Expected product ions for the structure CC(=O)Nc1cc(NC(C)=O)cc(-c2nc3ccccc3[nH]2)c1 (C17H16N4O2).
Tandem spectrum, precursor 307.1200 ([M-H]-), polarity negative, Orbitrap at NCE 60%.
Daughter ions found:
ProductMz	RA
182.071	0.858
206.071	0.071
222.090	0.031
223.098	1.000
249.077	0.075
265.108	0.137
